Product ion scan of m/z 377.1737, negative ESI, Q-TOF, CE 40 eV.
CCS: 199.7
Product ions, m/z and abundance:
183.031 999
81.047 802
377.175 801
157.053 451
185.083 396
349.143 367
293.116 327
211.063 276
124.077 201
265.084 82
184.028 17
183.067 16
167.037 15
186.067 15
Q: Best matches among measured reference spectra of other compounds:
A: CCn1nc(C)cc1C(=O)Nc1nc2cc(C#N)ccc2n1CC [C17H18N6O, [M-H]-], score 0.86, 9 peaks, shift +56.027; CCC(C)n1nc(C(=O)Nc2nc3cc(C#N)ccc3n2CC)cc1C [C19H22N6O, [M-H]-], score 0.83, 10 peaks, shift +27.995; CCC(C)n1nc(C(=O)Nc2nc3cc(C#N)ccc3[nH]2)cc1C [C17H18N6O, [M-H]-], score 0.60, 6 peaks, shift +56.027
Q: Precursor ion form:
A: [M-H]-
Q: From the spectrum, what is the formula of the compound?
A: C20H22N6O2
Q: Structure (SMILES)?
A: CCn1c(NC(=O)c2cc(C)nn2C2CCOCC2)nc2cc(C#N)ccc21
